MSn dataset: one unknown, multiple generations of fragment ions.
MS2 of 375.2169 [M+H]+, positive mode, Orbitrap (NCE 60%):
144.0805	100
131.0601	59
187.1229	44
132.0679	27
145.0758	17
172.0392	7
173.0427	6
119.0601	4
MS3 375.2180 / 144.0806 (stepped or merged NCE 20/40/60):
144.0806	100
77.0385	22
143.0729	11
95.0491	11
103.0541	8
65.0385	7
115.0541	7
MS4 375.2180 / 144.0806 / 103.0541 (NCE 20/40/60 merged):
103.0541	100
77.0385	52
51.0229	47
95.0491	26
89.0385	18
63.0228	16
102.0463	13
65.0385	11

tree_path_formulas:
C23H27N4O+, minus C13H17N3O gives C10H10N+, minus C2H3N gives C8H7+
Neutral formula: C23H26N4O
What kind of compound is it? Indoles and derivatives
Can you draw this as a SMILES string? CC(C)CC(NC(=O)Cc1cn(C)c2ccccc12)c1nc2ccccc2[nH]1
